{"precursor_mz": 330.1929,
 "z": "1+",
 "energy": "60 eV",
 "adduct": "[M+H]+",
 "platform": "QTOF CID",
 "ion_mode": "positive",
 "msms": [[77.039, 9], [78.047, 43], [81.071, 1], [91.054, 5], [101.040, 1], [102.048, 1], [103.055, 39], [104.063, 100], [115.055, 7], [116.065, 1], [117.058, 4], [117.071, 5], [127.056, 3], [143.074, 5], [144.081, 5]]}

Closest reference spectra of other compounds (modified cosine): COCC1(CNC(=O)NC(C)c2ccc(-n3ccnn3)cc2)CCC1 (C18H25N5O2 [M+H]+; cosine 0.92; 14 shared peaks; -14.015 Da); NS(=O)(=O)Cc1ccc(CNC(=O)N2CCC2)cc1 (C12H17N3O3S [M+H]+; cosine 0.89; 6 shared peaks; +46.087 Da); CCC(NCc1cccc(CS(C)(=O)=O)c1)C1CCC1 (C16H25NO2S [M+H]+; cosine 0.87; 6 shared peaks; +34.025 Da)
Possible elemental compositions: C17H23N5O2 (+1.4 ppm), C9H27N7O4S (+3.3 ppm), C16H28ClN3O2 (-4.2 ppm), C10H28N5O5P (+8.6 ppm); 26 CHNOPSFCl formulas within 10 ppm
Give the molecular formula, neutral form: C17H23N5O2
Parent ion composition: C17H24N5O2+
Formula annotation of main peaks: 104.063 C8H8+; 103.055 C8H7+; 78.047 C6H6+
Moieties: urea, benzene ring
Which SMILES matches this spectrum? O1CCC(C(C)NC(=O)NC(C)c2ccc(-n3ccnn3)cc2)C1
Molecule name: 3-[1-(oxolan-3-yl)ethyl]-1-{1-[4-(1H-1,2,3-triazol-1-yl)phenyl]ethyl}urea
